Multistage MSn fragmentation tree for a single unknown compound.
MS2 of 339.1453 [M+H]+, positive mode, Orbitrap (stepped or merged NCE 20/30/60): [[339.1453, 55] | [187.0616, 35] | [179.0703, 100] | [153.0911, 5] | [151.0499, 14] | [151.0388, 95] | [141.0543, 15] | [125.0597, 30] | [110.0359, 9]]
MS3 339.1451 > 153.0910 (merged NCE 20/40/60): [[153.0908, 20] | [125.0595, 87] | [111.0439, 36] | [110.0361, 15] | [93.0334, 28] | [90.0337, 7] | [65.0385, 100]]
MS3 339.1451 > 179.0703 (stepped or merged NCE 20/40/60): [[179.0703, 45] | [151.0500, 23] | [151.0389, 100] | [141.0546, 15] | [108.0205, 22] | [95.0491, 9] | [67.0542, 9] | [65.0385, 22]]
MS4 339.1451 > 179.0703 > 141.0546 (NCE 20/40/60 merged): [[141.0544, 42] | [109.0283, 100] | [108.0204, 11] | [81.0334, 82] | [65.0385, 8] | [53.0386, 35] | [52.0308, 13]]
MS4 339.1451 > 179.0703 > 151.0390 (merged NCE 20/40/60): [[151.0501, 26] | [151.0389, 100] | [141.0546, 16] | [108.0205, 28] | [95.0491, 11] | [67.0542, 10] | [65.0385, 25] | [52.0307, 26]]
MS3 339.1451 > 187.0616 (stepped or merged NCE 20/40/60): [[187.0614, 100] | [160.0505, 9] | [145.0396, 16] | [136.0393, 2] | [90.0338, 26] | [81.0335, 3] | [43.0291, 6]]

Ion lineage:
C18H19N4O3+ -(C9H6N4O)-> C9H13O2+
C18H19N4O3+ -(C8H8N4)-> C10H11O3+ -(C3H2)-> C7H9O3+
C18H19N4O3+ -(C8H8N4)-> C10H11O3+ -(C2H4)-> C8H7O3+
C18H19N4O3+ -(C9H12O2)-> C9H7N4O+
1. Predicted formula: C18H18N4O3
2. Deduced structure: c1n[nH]c(-c2cccc(NC(=O)c3ccc(OCC)c(OC)c3)c2)n1
